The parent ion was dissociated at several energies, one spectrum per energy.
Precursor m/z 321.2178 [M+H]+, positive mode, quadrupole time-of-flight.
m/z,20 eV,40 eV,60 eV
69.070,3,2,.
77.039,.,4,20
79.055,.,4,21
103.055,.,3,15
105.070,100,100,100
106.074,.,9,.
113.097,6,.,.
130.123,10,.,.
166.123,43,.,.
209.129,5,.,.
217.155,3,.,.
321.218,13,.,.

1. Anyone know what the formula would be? C18H28N2O3
2. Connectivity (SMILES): Cc1ccc(CN(CCO)C(=O)NC2CC(C)OC(C)C2)cc1
